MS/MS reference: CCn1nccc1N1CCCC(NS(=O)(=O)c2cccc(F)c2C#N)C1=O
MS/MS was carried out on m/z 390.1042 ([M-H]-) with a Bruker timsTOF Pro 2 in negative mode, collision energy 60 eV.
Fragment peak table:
81.034 (60), 82.041 (304), 100.019 (39), 115.030 (52), 120.026 (999), 122.072 (30), 134.041 (31), 135.037 (359), 136.021 (100), 148.057 (40), 149.083 (23), 175.068 (60)
Ion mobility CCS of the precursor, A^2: 183.1
